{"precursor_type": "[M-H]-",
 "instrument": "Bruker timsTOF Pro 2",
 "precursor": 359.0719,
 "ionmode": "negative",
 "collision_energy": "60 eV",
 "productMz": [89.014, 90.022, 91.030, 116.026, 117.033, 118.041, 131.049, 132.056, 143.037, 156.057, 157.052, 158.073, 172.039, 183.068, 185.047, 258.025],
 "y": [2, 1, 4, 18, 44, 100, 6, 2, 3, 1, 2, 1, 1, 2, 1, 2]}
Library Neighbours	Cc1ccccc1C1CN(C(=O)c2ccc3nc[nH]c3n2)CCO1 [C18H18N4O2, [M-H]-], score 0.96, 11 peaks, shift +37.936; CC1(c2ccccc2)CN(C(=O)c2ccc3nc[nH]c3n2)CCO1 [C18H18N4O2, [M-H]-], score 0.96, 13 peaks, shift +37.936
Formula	C17H14ClFN4O2
Groups	amide; benzene ring; pyridine; morpholine; imidazole; aryl fluoride; aryl chloride
Smiles	c1cc2nc[nH]c2nc1C(=O)N1CCOC(c2ccc(F)cc2Cl)C1
Name	2-(2-chloro-4-fluorophenyl)-4-{3H-imidazo[4,5-b]pyridine-5-carbonyl}morpholine
